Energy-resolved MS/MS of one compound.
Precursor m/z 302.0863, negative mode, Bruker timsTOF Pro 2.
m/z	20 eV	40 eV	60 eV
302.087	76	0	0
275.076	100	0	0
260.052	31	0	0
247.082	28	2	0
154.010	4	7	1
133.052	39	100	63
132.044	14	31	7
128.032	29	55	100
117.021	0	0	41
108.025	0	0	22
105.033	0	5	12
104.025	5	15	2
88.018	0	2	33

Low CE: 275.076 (C13H9F2N4O-) most intense. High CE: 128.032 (C6H4F2N-) most intense.
{"adduct": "[M-H]-", "fragments": "275.076 C13H9F2N4O-; 260.052 C12H6F2N4O-; 247.082 C12H9F2N4-; 133.052 C6H5N4-; 132.044 C8H6NO-; 128.032 C6H4F2N-; 117.021 C5HN4-; 108.025 C6H3FN-", "formula": "C14H11F2N5O", "smiles": "CN(CC(=O)Nc1cc(F)cc(F)c1)c1nccnc1C#N"}
